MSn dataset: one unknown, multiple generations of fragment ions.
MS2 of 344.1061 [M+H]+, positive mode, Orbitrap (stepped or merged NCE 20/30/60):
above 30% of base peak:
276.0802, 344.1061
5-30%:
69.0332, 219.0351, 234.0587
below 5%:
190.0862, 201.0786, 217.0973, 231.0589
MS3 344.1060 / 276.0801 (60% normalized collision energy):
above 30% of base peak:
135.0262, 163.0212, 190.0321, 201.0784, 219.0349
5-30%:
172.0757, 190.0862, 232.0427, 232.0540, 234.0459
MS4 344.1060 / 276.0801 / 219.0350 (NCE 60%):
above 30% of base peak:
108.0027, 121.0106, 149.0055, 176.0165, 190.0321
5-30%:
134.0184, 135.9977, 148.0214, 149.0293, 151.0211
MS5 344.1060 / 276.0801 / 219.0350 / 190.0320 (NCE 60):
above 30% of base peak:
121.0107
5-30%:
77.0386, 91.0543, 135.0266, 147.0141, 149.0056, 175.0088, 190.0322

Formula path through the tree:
C17H18N3O3S+, minus C4H4O gives C13H14N3O2S+
Formula: C17H17N3O3S
Smiles: c1(NC(=O)C2CC2)nc(-c2ccc3c(c2)N(C)C(=O)CO3)c(C)s1
